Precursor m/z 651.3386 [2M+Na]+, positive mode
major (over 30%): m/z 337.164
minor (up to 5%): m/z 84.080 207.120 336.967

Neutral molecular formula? C17H22N4O2
What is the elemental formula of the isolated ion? C34H44N8NaO4+
RDBE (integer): 9
What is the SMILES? CCOC(Cn1cc(CNC(=O)c2ccccc2)nn1)C1CC1
MS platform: Bruker timsTOF Pro 2
Energy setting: stepped 20/40/60 eV
CCS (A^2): 262.6
